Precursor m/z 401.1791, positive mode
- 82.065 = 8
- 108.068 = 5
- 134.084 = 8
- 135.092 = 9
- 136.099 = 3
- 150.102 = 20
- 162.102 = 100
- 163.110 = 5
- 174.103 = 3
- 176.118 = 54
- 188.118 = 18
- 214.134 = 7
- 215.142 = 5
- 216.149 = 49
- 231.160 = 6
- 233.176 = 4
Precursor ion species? [M+H]+. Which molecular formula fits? C21H25FN4OS. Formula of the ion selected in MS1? C21H26FN4OS+. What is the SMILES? O=C(CSc1ccc(F)cc1)NC1CCN(c2cc3c(nn2)CCCC3)CC1. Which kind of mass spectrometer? Orbitrap ID-X. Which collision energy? NCE 60.
